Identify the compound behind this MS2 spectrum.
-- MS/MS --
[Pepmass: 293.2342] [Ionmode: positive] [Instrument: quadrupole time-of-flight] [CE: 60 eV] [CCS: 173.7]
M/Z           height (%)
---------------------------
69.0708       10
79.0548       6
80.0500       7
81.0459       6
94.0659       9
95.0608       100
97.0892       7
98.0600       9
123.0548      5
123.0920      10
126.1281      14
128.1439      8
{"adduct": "[M+H]+", "formula": "C16H28N4O", "smiles": "Cc1[nH]ncc1CCCNC(=O)N1CC(C)CCCC1C"}
